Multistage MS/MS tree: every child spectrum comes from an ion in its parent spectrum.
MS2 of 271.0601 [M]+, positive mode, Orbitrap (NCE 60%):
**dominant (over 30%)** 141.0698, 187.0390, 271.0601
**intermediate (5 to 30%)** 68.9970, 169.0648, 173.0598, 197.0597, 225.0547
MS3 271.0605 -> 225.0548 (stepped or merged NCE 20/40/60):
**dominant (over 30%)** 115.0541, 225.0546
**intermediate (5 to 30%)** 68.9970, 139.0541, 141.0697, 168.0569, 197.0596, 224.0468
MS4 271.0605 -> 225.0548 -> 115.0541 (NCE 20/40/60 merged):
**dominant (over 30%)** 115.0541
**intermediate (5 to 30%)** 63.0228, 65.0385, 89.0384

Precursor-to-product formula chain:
C15H11O5+ -(CH2O2)-> C14H9O3+
Question: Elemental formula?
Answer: C15H11O5+
Question: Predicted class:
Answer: Flavonoids
Question: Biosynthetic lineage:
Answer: Shikimates and Phenylpropanoids; Flavonoids; Anthocyanidins
Question: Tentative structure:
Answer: Oc1cc(O)c2ccc(-c3ccc(O)c(O)c3)[o+]c2c1
Question: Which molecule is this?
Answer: Luteolinidin
